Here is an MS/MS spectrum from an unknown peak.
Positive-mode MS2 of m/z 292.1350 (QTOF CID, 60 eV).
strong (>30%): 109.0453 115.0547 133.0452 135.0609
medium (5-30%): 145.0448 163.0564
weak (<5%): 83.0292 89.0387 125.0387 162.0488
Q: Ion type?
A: [M+H]+
Q: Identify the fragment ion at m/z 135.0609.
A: C9H8F+
Q: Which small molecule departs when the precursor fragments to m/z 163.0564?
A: C6H11NO2
Q: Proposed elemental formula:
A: C16H18FNO3
Q: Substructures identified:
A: amide; alcohol; benzene ring; furan; aryl fluoride
Q: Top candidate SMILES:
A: CC(NC(=O)C1CC(C)(O)C1)c1cc2cc(F)ccc2o1
